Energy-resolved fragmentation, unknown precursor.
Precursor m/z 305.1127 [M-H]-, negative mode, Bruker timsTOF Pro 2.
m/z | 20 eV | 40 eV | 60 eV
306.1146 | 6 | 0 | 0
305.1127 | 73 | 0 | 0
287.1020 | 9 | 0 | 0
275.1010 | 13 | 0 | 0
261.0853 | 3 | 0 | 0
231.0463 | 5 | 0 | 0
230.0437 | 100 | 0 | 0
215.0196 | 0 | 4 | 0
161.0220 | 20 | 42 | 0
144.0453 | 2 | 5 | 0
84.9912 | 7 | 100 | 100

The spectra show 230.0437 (C10H7F3NO2-) as the strongest signal at low energy, with 84.9912 (CF3O-) taking its place at high energy.
{"formula": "C13H17F3N2O3", "smiles": "CC(NC(=O)N(C)CCO)c1ccc(OC(F)(F)F)cc1"}
